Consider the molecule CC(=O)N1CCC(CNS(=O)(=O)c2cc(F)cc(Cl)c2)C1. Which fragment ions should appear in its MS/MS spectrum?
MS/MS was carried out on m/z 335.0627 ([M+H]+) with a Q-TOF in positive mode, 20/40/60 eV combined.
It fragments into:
intense (30-100%): 293.052 335.063
moderate (5-30%): 82.065 84.081 128.991 192.952
faint (0-5%): 68.050 83.073
